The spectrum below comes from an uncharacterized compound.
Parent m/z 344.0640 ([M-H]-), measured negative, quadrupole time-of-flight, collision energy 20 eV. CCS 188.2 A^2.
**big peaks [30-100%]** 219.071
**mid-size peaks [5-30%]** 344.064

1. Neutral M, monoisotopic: 345.0718
2. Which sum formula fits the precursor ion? C15H14N5OS2-
3. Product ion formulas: 219.071 C10H11N4S-
4. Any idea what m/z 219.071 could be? C10H11N4S-
5. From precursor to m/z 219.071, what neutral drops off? C5H3NOS
6. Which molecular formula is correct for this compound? C15H15N5OS2
7. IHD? 11
8. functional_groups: urea; piperazine; thiophene; pyrimidine
9. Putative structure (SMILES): c1cc2c(N3CCN(C(=O)Nc4ccsc4)CC3)ncnc2s1
